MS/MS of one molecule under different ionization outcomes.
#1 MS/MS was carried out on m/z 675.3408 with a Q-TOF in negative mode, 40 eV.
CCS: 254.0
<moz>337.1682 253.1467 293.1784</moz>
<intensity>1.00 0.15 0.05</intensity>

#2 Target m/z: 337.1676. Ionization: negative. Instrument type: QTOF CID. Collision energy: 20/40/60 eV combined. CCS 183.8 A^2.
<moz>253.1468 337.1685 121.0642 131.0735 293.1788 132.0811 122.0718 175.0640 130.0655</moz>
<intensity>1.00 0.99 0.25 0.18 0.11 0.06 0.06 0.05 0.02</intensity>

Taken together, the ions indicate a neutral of 338.1740 from 675.3408 as [2M-H]-; 338.1749 from 337.1676 as [M-H]-.
1. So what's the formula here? C19H22N4O2
2. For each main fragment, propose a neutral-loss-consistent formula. from the [2M-H]- precursor, 337.1682 C19H21N4O2-, 293.1784 C18H21N4-, 253.1467 C15H17N4-
3. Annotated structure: c12cccc(C(=O)O)c1CCCN2Cc1nnc(C2CC2)n1C1CC1
